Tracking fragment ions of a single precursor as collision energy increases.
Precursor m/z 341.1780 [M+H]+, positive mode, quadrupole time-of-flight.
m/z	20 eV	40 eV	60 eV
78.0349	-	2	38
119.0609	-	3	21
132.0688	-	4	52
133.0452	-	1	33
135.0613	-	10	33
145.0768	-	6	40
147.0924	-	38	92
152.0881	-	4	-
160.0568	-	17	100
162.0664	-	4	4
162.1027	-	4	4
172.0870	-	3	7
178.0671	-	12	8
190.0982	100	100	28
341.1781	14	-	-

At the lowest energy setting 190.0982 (C10H12N3O+) is the base peak; at the highest, 160.0568 (C10H7FN+) is.
1. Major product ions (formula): 190.0982 C10H12N3O+; 178.0671 C10H9FNO+; 160.0568 C10H7FN+; 135.0613 C9H8F+; 133.0452 C9H6F+; 119.0609 C7H7N2+
2. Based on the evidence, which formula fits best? C19H21FN4O
3. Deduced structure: O=C(NC1CCN(c2ccccn2)C1)N1CCc2cc(F)ccc2C1
4. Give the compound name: 6-fluoro-N-[1-(pyridin-2-yl)pyrrolidin-3-yl]-1,2,3,4-tetrahydroisoquinoline-2-carboxamide
